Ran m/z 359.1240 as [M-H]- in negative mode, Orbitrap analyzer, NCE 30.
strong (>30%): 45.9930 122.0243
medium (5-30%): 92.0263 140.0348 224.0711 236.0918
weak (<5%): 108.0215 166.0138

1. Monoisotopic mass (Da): 360.1321
2. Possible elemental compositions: C14H24F3O5P (-0.2 ppm), C19H21FN2O2S (+1.4 ppm), C16H22F2N2O3S (-1.8 ppm), C18H20N2O6 (-2.4 ppm); 45 CHNOPSFCl formulas within 5 ppm
3. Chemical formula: C18H20N2O6
4. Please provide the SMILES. CCOC(=O)C1=C(C)NC(C)=C(C(=O)OC)C1c1cccc([N+](=O)[O-])c1
5. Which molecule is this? nitrendipine
